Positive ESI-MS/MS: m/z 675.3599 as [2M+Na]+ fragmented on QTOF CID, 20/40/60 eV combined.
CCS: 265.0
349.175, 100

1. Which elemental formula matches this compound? C17H22N6O
